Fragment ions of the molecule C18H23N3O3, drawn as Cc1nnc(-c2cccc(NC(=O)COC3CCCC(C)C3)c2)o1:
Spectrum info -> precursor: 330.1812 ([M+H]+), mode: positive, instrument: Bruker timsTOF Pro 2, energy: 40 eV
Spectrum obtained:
234.0879 (89, C11H12N3O3+), 216.0777 (10, C11H10N3O2+), 192.0785 (9, C9H10N3O2+), 191.0815 (12), 188.0822 (58, C10H10N3O+), 186.0667 (10, C10H8N3O+), 178.0504 (67), 177.0815 (15), 176.0824 (100, C9H10N3O+), 173.0713 (14), 160.0399 (17, C9H6NO2+), 150.0554 (10, C8H8NO2+), 146.0737 (10, C8H8N3+), 145.0764 (21), 134.0723 (12, C7H8N3+), 133.0766 (14, C8H9N2+), 132.0454 (11, C8H6NO+), 120.0446 (6, C7H6NO+), 104.0499 (6, C7H6N+), 97.1015 (11, C7H13+)
CCS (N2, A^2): 192.6
